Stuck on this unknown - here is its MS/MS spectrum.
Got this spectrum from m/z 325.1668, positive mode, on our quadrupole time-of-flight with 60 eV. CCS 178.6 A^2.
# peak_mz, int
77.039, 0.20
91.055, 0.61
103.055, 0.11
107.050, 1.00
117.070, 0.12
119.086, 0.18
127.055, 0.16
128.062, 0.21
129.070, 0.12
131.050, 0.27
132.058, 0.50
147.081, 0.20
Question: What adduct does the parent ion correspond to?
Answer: [M+H]+
Question: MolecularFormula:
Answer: C18H20N4O2
Question: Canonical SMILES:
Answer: CCOc1ccc(C2CCCN2c2ncnc3onc(C)c23)cc1
